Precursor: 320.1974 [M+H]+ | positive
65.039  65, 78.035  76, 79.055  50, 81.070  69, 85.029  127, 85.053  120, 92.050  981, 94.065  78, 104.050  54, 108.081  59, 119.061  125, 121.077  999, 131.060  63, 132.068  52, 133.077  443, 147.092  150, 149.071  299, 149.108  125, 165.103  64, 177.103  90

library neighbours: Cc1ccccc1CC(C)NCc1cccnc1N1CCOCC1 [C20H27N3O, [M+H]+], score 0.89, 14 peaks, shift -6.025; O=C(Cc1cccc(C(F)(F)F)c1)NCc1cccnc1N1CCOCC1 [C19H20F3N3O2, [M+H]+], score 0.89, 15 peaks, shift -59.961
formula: C17H25N3O3
groups: amide, pyridine, morpholine
smiles: C1COCCN1c1ncccc1CNC(=O)CCC1CCCO1
instrument: Bruker timsTOF Pro 2
collision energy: 60 eV
ccs: 173.4
